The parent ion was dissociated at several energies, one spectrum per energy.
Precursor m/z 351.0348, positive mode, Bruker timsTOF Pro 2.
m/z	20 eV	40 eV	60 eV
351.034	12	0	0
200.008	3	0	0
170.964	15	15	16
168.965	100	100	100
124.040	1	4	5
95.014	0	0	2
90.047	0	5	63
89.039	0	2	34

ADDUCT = [M+H]+
FRAGMENTS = 168.965 C7H6Br+; 90.047 C7H6+; 89.039 C7H5+
FORMULA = C15H15BrN2O3
SMILES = CN(Cc1ccccc1Br)C(=O)CN1C(=O)C2CC2C1=O
